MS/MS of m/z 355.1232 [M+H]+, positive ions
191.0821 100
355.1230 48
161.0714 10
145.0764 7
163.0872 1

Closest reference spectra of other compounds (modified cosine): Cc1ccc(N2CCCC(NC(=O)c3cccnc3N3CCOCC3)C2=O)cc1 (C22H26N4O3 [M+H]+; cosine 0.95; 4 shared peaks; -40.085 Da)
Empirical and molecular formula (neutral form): C18H18N4O2S
Note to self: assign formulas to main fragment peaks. 191.0821 C10H11N2O2+; 161.0714 C9H9N2O+; 145.0764 C9H9N2+
What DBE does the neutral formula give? 12
Give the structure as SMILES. Cc1nc2ccc(NC(=O)c3cccnc3N3CCOCC3)cc2s1
Instrument: Bruker timsTOF Pro 2
CE: 20 eV
Collision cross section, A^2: 188.8
